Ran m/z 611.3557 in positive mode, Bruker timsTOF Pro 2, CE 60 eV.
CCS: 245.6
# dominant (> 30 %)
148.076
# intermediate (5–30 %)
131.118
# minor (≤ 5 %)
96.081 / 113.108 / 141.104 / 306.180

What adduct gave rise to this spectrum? [2M+H]+. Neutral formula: C16H23N3O3. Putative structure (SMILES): NCC1(O)CCN(C(=O)C2NCCOc3ccccc32)CC1. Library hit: 4-(aminomethyl)-1-(2,3,4,5-tetrahydro-1,4-benzoxazepine-5-carbonyl)piperidin-4-ol.
